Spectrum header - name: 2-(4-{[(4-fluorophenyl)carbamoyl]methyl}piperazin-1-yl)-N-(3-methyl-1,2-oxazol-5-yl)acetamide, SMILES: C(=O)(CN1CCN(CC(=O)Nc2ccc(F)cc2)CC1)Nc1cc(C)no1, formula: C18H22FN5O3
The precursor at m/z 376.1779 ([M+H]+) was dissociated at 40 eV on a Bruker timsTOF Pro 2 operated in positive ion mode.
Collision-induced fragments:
82.0297=22 / 82.0665=20 (C5H8N+) / 83.0622=57 (C4H7N2+) / 97.0768=141 (C5H9N2+) / 98.0850=999 (C5H10N2+) / 111.0925=628 (C6H11N2+) / 124.0566=64 (C7H7FN+) / 139.0872=35 / 156.1142=23 (C7H14N3O+) / 176.0514=114 (C10H7FNO+) / 182.0934=29 / 235.1129=27 / 237.1348=56 (C11H17N4O2+) / 250.1362=320 (C13H17FN3O+)
Ion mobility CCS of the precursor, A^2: 198.2
